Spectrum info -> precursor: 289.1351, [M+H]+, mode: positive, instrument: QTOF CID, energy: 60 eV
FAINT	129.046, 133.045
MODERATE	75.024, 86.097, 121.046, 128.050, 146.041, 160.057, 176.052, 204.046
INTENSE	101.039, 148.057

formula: C16H17FN2O2
groups: amide, benzene ring, pyridine, piperidine, aryl fluoride
smiles: C1CCCCN1C(=O)c1c[nH]c2c(C)cc(F)cc2c1=O
